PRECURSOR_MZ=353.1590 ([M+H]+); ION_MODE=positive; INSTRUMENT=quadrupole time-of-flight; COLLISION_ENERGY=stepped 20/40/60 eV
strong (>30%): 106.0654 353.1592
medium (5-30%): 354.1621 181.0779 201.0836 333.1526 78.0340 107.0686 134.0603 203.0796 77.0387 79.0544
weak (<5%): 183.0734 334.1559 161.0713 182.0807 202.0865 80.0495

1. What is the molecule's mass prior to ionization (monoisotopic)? 352.1511
2. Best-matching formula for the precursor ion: C17H20F3N4O+
3. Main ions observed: 333.1526 C17H19F2N4O+; 106.0654 C7H8N+; 78.0340 C5H4N+
4. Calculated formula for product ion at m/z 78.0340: C5H4N+
5. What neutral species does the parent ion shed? FH (hydrogen fluoride) to 333.1526
6. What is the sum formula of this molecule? C17H19F3N4O
7. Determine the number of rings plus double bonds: 9
8. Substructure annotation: amide, pyridine, piperidine, imidazole, trifluoromethyl
9. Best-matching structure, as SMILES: CCc1cccnc1C(=O)N1CCCC(c2ncc(C(F)(F)F)[nH]2)C1
